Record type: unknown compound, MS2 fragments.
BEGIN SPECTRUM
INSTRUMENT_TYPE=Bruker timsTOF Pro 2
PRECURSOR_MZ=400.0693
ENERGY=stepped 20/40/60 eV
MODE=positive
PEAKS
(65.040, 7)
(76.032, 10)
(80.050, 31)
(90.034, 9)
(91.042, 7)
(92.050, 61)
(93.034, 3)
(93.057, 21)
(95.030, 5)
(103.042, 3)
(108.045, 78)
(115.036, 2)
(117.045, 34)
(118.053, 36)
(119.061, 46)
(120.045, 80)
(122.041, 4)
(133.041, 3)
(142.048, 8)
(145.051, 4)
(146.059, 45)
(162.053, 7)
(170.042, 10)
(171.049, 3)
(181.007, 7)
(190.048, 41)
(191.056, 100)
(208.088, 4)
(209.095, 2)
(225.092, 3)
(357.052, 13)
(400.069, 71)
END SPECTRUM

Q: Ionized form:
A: [M+H]+
Q: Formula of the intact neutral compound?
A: C15H12F3N5O3S
Q: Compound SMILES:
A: O=S(=O)(Nc1ccccc1OCC(F)(F)F)c1cccc(-n2cnnn2)c1
